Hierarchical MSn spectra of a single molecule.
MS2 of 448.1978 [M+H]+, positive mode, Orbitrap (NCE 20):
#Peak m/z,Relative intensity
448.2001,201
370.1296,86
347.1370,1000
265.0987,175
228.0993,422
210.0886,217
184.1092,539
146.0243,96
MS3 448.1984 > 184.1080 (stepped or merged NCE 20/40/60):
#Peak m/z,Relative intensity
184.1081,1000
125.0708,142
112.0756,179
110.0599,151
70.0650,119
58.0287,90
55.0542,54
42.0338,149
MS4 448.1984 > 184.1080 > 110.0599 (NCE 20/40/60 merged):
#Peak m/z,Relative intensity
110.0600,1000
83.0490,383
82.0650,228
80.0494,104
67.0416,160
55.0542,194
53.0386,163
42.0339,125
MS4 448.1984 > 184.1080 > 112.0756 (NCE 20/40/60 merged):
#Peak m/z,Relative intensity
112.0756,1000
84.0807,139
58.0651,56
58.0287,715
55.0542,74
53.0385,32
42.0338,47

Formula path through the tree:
C24H26N5O4+ -(C16H12N2O2)-> C8H14N3O2+ -(C2H6N2O)-> C6H8NO+
C24H26N5O4+ -(C16H12N2O2)-> C8H14N3O2+ -(C2H4N2O)-> C6H10NO+
What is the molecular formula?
C24H25N5O4
In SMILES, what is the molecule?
CN1C(=O)NC2(CCN(C(=O)Nc3cccc(C(=O)N4CCc5ccccc54)c3)CC2)C1=O
